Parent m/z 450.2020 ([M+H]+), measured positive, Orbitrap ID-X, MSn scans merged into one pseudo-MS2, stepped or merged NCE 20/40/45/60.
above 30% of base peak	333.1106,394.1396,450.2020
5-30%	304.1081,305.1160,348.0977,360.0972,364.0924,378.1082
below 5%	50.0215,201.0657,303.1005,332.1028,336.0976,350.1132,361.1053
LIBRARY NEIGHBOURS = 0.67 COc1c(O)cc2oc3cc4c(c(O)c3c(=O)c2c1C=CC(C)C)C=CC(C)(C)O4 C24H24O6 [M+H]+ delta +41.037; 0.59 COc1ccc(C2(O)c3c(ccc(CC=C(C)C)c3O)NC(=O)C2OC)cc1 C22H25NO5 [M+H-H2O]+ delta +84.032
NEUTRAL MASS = 449.1951
FORMULA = C25H27N3O5
FRAGMENTS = 394.1396 C21H20N3O5+; 378.1082 C20H16N3O5+; 360.0972 C20H14N3O4+; 350.1132 C19H16N3O4+; 348.0977 C19H14N3O4+; 332.1028 C19H14N3O3+
SMILES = CCCCn1c(-c2cc(OC)c(OC)c(OC)c2)nc2c(c(=O)c3ccccc3n2C)c1=O
